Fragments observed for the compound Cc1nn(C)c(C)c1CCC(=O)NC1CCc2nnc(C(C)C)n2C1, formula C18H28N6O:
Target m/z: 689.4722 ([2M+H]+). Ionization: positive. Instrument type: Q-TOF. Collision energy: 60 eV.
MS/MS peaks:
productMz = 123.0926 | h = 30 | assignment = C7H11N2+; productMz = 164.1188 | h = 4 | assignment = C9H14N3+; productMz = 181.1452 | h = 4 | assignment = C9H17N4+; productMz = 182.1296 | h = 2 | assignment = C9H16N3O+; productMz = 345.2404 | h = 100 | assignment = C18H29N6O+
